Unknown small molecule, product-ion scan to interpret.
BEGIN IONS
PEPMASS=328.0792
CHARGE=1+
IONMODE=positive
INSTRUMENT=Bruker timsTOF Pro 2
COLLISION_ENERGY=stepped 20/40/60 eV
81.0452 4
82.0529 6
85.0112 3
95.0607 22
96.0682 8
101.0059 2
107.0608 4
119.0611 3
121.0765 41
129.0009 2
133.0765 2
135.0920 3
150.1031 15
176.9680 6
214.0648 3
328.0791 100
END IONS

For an [M+H]+ ion, the uncharged species has mass 328.0792 - 1.0073 = 327.0719 Da.
Formula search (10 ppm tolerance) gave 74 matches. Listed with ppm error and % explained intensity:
C13H15ClFN5S -0.5 ppm, 100%
C8H12F3N7O2S -1.8 ppm, 100%
C13H17N3O3S2 +2.4 ppm, 100%
Fragment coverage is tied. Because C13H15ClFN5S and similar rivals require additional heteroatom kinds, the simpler C13H17N3O3S2 is chosen (+2.4 ppm; RDBE 7).
Diagnostic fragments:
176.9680 C5H5O3S2+, loss of C8H13N3
150.1031 C8H12N3+, loss of C5H6O3S2
135.0920 C8H11N2+, loss of C5H7NO3S2
121.0765 C7H9N2+, loss of C6H9NO3S2
107.0608 C6H7N2+, loss of C7H11NO3S2
96.0682 C5H8N2+, loss of C8H10NO3S2
95.0607 C5H7N2+, loss of C8H11NO3S2
82.0529 C4H6N2+, loss of C9H12NO3S2
81.0452 C4H5N2+, loss of C9H13NO3S2
Annotation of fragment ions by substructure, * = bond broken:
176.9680 *S(=O)(=O)c1sccc1OC
150.1031 *NCC1CCc2nccn2C1
135.0920 *CC1CCc2nccn2C1
121.0765 *C1CCc2nccn2C1
These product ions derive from COc1ccsc1S(=O)(=O)NCC1CCc2nccn2C1, molecular formula C13H17N3O3S2.
